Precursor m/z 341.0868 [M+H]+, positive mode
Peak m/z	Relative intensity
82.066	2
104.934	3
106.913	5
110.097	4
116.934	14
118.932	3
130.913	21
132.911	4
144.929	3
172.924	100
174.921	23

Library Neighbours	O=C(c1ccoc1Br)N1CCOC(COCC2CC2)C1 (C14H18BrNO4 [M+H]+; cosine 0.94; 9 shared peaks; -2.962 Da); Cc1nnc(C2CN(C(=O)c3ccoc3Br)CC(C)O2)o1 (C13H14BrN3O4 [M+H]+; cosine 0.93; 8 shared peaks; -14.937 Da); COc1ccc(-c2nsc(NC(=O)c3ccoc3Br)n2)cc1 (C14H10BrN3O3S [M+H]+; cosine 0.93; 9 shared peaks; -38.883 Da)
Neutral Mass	340.0786
Formula	C15H21BrN2O2
Smiles	CC(C)N1C2CCC1CN(C(=O)c1ccoc1Br)CC2
Instrument	Bruker timsTOF Pro 2
Collision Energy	60 eV
Ccs	164.4
